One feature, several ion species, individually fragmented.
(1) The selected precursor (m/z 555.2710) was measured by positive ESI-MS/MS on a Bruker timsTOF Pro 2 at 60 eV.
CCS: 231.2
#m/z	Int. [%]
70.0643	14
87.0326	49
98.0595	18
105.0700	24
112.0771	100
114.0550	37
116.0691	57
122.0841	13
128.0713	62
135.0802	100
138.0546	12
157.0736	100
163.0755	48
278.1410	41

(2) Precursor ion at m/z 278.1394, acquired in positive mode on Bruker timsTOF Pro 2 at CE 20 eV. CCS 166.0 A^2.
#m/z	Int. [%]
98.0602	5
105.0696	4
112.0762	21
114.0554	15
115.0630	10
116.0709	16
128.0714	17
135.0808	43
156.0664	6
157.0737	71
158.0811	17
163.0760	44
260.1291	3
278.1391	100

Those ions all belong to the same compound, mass 277.1319 from 555.2710 as [2M+H]+, 277.1321 from 278.1394 as [M+H]+.
formula: C15H19NO4
fragments: from the [M+H]+ precursor, 163.0760 C10H11O2+; 158.0811 C7H12NO3+; 157.0737 C7H11NO3+; 135.0808 C9H11O+; 112.0762 C6H10NO+
smiles: Cc1cccc(C)c1OCC(=O)N1CCC(C(=O)O)C1
